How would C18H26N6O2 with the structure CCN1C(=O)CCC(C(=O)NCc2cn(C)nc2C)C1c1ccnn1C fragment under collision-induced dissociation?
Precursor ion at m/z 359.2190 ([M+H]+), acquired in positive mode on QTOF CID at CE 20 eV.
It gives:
# Low abundance
97.077,152.083,189.067,218.092
# Less abundant
234.124,263.151,359.220
# Abundant
109.077,208.145
